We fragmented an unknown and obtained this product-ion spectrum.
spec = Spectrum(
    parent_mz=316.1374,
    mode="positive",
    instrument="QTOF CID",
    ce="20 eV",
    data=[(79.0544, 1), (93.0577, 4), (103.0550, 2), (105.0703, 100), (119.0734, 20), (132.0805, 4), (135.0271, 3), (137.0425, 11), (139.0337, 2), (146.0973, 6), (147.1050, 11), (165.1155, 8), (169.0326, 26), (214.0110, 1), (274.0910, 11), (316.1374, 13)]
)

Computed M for [M+H-H2O]+: 316.1374 + 17.0033 = 333.1407
Of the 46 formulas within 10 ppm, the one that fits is C18H23NO3S (+2.5 ppm, RDBE 8).
Fragment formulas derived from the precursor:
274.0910 C15H16NO2S+, loss of C3H6
169.0326 C8H9O2S+, loss of C10H13N
165.1155 C10H15NO+, loss of C8H7OS
147.1050 C10H13N+, loss of C8H9O2S
146.0973 C10H12N+, loss of C8H10O2S
119.0734 C8H9N+, loss of C10H13O2S
105.0703 C8H9+, loss of C10H13NO2S
Identified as CCC(O)CN(c1ccccc1)S(=O)(=O)c1cc(C)ccc1C (molecular formula C18H23NO3S).
